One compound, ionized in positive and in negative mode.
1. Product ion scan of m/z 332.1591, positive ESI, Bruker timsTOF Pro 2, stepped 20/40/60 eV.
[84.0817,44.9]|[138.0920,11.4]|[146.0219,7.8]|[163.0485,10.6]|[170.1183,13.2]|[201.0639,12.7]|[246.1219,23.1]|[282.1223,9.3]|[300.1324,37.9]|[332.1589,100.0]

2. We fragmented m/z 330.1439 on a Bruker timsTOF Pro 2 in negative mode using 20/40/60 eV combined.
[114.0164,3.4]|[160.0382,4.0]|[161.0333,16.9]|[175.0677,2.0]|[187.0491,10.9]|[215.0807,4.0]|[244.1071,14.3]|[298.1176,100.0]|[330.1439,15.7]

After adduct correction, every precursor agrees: 331.1518 from 332.1591 as [M+H]+, 331.1512 from 330.1439 as [M-H]-.
1. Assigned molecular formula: C15H20F3N3O2
2. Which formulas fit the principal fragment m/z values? from the [M-H]- precursor, 298.1176 C14H15F3N3O-, 244.1071 C11H13F3N3-, 215.0807 C10H10F3N2-, 187.0491 C8H6F3N2-, 161.0333 C6H4F3N2-
3. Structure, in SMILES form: COCCC(=O)N1CCC(Nc2ccc(C(F)(F)F)cn2)CC1
4. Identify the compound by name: 3-methoxy-1-(4-{[5-(trifluoromethyl)pyridin-2-yl]amino}piperidin-1-yl)propan-1-one
